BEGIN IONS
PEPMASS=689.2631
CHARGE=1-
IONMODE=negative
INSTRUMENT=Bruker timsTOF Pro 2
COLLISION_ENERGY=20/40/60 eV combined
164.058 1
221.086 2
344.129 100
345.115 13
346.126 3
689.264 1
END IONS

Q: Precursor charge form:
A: [2M-H]-
Q: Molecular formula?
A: C17H20ClN5O
Q: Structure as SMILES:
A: Cn1ncc2c(=O)[nH]c(NCC(C)(C)Cc3cccc(Cl)c3)nc21
